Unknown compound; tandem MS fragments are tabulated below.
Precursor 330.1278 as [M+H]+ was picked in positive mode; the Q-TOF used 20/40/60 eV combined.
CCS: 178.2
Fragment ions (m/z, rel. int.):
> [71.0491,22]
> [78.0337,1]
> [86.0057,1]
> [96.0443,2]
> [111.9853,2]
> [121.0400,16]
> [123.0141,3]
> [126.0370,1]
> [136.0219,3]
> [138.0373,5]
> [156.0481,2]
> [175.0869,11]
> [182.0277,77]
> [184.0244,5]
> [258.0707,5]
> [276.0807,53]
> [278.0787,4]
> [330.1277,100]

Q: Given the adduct [M+H]+, what is the neutral mass? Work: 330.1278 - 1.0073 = 329.1205 Da.
Candidates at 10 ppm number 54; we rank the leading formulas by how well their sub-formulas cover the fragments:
C17H19N3O2S +2.2 ppm, 95%
C9H21ClFN7OS +1.3 ppm, 83%
C14H20FN3O3S -1.3 ppm, 68%
C10H19N9S2 +0.1 ppm, 67%
C12H14F3N7O -2.0 ppm, 65%
Of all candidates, C17H19N3O2S explains the product ions best (+2.2 ppm, RDBE 10).
Identify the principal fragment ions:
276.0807 C13H14N3O2S+, loss of C4H6
182.0277 C8H8NO2S+, loss of C9H12N2
175.0869 C10H11N2O+, loss of C7H9NOS
121.0400 C6H5N2O+, loss of C11H15NOS
71.0491 C4H7O+, loss of C13H13N3OS
Taken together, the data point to O=C(c1csc(C2CCCO2)n1)N(CC1CC1)c1cccnc1 (C17H19N3O2S).
